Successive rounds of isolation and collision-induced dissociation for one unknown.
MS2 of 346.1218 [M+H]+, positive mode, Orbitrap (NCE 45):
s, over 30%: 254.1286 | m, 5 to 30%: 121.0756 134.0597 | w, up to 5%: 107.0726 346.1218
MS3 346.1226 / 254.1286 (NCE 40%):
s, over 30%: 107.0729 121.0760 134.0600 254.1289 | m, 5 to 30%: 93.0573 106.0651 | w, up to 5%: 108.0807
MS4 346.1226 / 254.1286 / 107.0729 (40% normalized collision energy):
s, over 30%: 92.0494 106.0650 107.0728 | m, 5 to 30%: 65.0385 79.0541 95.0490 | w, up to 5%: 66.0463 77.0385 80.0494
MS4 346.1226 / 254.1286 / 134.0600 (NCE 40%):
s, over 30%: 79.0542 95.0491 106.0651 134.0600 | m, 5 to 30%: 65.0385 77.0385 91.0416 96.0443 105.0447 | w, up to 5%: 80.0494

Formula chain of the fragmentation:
C17H20N3O3S+, minus C2H4O2S gives C15H16N3O+, minus C8H7N2O gives C7H9N+
C17H20N3O3S+, minus C2H4O2S gives C15H16N3O+, minus C7H8N2 gives C8H8NO+
FORMULA: C17H19N3O3S
SMILES: Cc1ccc(CC(=O)Nc2cccc(N3CCCS3(=O)=O)c2)cn1
